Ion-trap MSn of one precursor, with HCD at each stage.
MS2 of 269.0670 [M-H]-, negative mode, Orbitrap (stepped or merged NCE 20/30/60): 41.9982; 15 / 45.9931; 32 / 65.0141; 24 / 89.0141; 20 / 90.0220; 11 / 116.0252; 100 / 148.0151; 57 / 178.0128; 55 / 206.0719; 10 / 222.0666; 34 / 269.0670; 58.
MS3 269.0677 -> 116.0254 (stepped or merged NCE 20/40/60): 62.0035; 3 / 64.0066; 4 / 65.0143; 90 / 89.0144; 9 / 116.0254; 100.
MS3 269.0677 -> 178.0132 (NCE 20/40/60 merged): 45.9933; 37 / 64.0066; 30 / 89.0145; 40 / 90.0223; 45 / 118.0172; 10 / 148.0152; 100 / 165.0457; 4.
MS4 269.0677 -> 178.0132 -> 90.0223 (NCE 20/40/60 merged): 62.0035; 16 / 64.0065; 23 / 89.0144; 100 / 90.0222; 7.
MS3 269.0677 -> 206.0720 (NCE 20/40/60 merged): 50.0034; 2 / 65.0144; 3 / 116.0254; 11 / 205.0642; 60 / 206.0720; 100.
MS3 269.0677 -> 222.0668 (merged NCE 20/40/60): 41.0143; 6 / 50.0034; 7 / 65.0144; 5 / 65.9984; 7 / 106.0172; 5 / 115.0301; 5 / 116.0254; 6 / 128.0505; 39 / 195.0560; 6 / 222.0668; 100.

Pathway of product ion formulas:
C13H9N4O3- -(C7H7NO3)-> C6H2N3-
C13H9N4O3- -(C7H7)-> C6H2N4O3- -(CN2O3)-> C5H2N2-
C13H9N4O3- -(HNO3)-> C13H8N3-
C13H9N4O3- -(HNO2)-> C13H8N3O-
Chemical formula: C13H10N4O3
So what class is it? Organoheterocyclic compounds > Benzoxadiazoles
Annotated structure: O=[N+]([O-])c1ccc(NCc2ccccc2)c2nonc12
